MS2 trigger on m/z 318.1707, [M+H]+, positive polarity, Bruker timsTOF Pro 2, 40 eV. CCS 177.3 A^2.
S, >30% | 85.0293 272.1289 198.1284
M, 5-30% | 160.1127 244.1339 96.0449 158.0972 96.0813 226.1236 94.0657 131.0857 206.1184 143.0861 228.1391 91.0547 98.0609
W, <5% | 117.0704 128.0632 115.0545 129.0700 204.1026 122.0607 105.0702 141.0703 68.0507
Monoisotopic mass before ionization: 317.1627
State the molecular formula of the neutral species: C18H23NO4
What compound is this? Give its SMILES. CCOC1CC1C(=O)N1CCC(C(=O)O)(c2ccccc2)CC1
